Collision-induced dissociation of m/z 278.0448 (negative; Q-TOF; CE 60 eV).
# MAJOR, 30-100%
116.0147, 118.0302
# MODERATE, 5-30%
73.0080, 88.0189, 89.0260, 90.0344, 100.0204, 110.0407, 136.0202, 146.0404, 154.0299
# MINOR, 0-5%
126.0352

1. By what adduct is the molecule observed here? [M-H]-
2. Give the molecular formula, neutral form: C11H9F4NO3
3. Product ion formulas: 136.0202 C7H3FNO-; 118.0302 C7H4NO-; 116.0147 C7H2NO-; 110.0407 C6H5FN-; 88.0189 C6H2N-
4. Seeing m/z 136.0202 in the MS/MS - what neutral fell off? C4H5F3O2
5. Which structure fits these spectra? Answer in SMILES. CC(C(=O)Nc1ccc(C(=O)O)cc1F)C(F)(F)F
